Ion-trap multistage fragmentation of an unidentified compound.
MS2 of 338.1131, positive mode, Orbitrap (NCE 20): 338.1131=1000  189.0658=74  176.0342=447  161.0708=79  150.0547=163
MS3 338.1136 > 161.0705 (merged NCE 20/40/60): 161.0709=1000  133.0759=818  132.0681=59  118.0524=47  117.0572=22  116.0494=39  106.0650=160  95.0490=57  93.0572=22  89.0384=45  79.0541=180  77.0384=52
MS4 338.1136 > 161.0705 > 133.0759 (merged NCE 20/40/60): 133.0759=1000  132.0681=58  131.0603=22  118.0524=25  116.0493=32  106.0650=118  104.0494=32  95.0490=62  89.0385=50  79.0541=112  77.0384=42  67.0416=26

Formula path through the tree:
C18H16N3O4+ -(C9H7NO3)-> C9H9N2O+ -(CO)-> C8H9N2+
1. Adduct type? [M+H]+
2. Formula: C18H15N3O4
3. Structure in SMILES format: O=C1CCc2cc(NC(=O)c3ccc4c(c3)OCC(=O)N4)ccc2N1
